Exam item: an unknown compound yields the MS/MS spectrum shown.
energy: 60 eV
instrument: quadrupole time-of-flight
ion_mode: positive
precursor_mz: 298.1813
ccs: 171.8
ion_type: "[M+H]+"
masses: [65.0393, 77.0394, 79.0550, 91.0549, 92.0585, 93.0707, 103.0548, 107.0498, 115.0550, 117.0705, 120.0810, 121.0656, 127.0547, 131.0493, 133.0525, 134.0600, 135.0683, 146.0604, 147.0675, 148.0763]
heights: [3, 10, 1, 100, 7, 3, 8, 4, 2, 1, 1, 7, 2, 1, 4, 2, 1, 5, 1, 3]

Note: [M+H]+ assumed; M = 298.1813 - 1.0073 = 297.1740 Da.
Exam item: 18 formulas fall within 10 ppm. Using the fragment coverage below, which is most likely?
C16H24FNO3 0.0 ppm, 89%
C19H23NO2 +3.9 ppm, 95%
C16H27NO2S -7.5 ppm, 89%
C12H20FN7O +9.0 ppm, 95%
Equal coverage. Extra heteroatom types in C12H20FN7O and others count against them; C19H23NO2 stands (+3.9 ppm, RDBE 9).
Which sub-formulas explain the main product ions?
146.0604 C9H8NO+, loss of C10H16O
121.0656 C8H9O+, loss of C11H15NO
103.0548 C8H7+, loss of C11H17NO2
91.0549 C7H7+, loss of C12H17NO2; benzyl/tropylium
77.0394 C6H5+, loss of C13H19NO2; phenyl
Thus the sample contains 3-[4-(3-phenylpropyl)morpholin-2-yl]phenol (C19H23NO2), drawn as c1ccc(O)cc1C1CN(CCCc2ccccc2)CCO1.
